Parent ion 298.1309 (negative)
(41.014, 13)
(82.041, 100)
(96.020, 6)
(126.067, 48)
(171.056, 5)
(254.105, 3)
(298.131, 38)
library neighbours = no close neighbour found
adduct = [M-H]-
neutral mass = 299.1382
formula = C15H17N5O2
fragments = 171.056 C10H7N2O-; 126.067 C5H8N3O-; 82.041 C3H4N3-
rdbe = 10
smiles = CC(O)Cc1cn(CCc2nc3ccccc3c(=O)[nH]2)nn1
instrument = Orbitrap ID-X, MSn scans merged into one pseudo-MS2
collision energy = merged NCE 20/30/40/60
